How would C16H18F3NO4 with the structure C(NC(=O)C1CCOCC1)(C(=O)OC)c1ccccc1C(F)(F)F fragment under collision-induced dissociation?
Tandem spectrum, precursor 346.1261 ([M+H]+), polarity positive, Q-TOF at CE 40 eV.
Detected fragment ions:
67.0549 (14), 85.0655 (47), 134.0410 (14), 147.0442 (4), 154.0468 (57), 155.0305 (8), 167.0503 (2), 174.0531 (100), 189.0523 (54), 194.0618 (8), 217.0479 (25), 234.0746 (2)
